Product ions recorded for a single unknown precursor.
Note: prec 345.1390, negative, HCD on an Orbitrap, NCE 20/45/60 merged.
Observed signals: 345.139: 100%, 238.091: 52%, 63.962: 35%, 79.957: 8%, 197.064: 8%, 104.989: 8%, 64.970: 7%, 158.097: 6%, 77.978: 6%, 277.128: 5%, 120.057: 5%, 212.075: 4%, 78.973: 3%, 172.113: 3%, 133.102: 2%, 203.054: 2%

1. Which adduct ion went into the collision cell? [M-H]-
2. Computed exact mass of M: 346.1463
3. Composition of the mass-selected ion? C17H21N4O2S-
4. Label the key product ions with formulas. 238.091 C12H16NO2S-, 197.064 C10H13O2S-, 104.989 C2H3NO2S-, 64.970 HO2S-, 63.962 O2S-
5. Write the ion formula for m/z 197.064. C10H13O2S-
6. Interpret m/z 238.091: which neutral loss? C5H5N3
7. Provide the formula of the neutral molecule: C17H22N4O2S
8. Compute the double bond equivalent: 9
9. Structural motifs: aniline nitrogen; sulfonamide; benzene ring
10. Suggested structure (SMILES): Cc1cc(C)c(C)c(S(=O)(=O)NC2CN(c3cnccn3)C2)c1C
